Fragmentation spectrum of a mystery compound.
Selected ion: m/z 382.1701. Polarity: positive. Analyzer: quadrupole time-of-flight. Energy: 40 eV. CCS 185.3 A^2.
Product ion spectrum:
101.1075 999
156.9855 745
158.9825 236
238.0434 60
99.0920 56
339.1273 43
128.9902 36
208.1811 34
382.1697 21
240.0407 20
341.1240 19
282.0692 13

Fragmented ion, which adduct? [M+H]+. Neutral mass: 381.1619. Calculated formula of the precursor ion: C19H26ClFN3O2+. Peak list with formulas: 339.1273 C17H21ClFN2O2+; 238.0434 C12H10ClFNO+; 208.1811 C12H22N3+; 156.9855 C7H3ClFO+; 128.9902 C6H3ClF+; 101.1075 C5H13N2+; 99.0920 C5H11N2+. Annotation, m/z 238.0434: C12H10ClFNO+. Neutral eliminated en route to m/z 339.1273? C2H5N. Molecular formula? C19H25ClFN3O2. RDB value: 8. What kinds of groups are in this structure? amide, tertiary amine, benzene ring, piperidine, piperazine, aryl fluoride, aryl chloride. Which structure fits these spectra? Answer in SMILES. CN1CCN(C(=O)CC2CCN(C(=O)c3ccc(F)c(Cl)c3)CC2)CC1.
